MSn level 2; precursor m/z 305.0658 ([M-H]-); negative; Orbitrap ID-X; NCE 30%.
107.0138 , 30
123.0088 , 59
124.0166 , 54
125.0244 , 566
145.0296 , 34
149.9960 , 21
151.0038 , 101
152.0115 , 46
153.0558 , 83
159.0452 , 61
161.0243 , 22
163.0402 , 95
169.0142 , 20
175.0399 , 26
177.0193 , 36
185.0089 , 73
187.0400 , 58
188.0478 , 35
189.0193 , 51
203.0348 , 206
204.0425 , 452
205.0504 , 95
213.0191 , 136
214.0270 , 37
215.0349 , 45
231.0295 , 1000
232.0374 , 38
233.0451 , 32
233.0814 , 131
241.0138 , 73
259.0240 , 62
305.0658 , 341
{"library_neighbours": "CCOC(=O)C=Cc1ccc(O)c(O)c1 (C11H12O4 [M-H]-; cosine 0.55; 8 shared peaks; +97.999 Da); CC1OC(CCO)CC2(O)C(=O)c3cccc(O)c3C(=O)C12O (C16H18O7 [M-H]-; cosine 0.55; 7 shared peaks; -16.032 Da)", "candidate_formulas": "C7H17F2N4O3PS (+1.2 ppm), C15H14O7 (-2.9 ppm), C11H10F4N4O2 (-3.0 ppm), C12H14F3N2O2P (-4.6 ppm); 32 CHNOPSFCl formulas within 5 ppm", "formula": "C15H14O7", "smiles": "c1(O)ccc(C(=O)Cc2ccc(C(=O)OCC)o2)c(O)c1O"}
